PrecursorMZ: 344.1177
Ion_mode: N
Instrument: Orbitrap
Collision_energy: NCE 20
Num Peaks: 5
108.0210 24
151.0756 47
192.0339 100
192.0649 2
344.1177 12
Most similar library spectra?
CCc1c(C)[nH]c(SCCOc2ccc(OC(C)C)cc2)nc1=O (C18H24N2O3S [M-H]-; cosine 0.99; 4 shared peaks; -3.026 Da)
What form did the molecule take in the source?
[M-H]-
Neutral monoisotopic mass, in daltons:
345.1259
Possible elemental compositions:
C13H23ClF3N3S (-1.0 ppm), C16H19N5O2S (-2.8 ppm), C8H18ClF2N9O2 (+2.8 ppm); 31 CHNOPSFCl formulas within 5 ppm
Elemental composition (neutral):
C16H19N5O2S
Superclass/class:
Imidazopyrimidines / Purines and purine derivatives
Molecular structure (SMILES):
CCCOc1ccc(OCCSc2nc3ncnc(N)c3[nH]2)cc1
Identified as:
8-{[2-(4-propoxyphenoxy)ethyl]sulfanyl}-9H-purin-6-amine
